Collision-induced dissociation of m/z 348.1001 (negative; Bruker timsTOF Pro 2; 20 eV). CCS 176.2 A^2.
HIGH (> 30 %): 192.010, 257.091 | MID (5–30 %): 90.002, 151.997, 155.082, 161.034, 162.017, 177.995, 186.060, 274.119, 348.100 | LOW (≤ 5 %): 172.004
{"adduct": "[M-H]-", "neutral_mass": "349.1072", "formula": "C14H18F3N3O2S", "groups": "amide; thioether; pyridine; trifluoromethyl", "smiles": "CC(C)(C)C(NC(=O)CSc1ccc(C(F)(F)F)cn1)C(N)=O"}
